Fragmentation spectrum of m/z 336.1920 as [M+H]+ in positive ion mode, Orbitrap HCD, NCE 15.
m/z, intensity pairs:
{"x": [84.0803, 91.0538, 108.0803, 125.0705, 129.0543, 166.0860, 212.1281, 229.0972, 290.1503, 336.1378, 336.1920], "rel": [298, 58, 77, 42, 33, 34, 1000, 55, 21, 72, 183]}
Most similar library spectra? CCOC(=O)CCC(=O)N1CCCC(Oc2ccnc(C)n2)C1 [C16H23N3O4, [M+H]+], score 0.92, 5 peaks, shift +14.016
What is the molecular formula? C17H25N3O4
For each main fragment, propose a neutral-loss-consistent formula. 229.0972 C13H13N2O2+; 212.1281 C11H18NO3+; 125.0705 C6H9N2O+; 108.0803 C7H10N+; 84.0803 C5H10N+
Molecular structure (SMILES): C1CC(Oc2nc(C)cc(C)n2)CN(C(=O)CCC(=O)OCC)C1
